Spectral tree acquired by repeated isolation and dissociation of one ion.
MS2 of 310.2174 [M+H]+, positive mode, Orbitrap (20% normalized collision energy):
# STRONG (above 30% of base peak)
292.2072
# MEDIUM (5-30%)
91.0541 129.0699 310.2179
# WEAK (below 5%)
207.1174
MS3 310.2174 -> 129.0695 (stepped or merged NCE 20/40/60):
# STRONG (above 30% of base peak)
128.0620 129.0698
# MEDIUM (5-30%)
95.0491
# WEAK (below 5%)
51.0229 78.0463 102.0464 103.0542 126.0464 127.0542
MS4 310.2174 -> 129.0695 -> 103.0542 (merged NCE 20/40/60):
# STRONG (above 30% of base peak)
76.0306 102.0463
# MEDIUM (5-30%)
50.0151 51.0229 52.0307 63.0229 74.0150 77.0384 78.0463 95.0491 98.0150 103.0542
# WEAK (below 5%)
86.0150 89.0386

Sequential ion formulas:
C21H28NO+ -(C11H19NO)-> C10H9+ -(C2H2)-> C8H7+
FORMULA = C21H27NO
CLASS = Diphenylmethanes
NAME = Diphenidol
SMILES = OC(CCCN1CCCCC1)(c1ccccc1)c1ccccc1
